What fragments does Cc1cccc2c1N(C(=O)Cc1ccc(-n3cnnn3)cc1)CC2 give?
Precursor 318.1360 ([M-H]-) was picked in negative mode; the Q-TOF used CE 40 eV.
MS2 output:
strong (>30%): 129.046 130.066 [C9H8N-]
medium (5-30%): 102.033 132.083 [C9H10N-] 157.041
weak (<5%): 103.043 [C7H5N-]
